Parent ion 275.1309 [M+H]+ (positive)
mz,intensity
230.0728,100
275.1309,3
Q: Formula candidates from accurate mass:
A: C16H19ClN2 (-0.2 ppm), C13H22O4S (-0.9 ppm), C6H17ClF2N8 (+1.3 ppm), C14H15FN4O (+2.3 ppm), C12H20FN2O2P (-3.7 ppm); 9 CHNOPSFCl formulas within 5 ppm
Q: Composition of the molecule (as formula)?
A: C16H19ClN2
Q: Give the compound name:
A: Dexchlorpheniramine
Q: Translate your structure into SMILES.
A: CN(C)CCC(c1ccc(Cl)cc1)c1ccccn1
Q: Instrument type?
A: Orbitrap ID-X
Q: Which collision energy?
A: NCE 20
